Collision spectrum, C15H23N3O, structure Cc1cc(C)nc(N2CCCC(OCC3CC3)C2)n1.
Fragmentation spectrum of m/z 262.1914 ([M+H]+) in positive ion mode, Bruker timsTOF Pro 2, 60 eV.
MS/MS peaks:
minor, ≤ 5 %: 190.1349 [C11H16N3+]	160.0875 [C9H10N3+] | moderate, 5–30 %: 174.1038 [C10H12N3+]	161.0951	148.0875 [C8H10N3+]	147.0811	135.0924 [C8H11N2+]	124.0876 [C6H10N3+]	120.0815 [C8H10N+]	119.0607 [C7H7N2+]	109.0767 [C6H9N2+]	94.0658 [C6H8N+]	92.0500 [C6H6N+]	82.0660 [C5H8N+]	80.0503 [C5H6N+]	67.0300	66.0347 | major, > 30 %: 162.1033 [C9H12N3+]	136.0874 [C7H10N3+]	107.0611 [C6H7N2+]
CCS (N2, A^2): 160.2
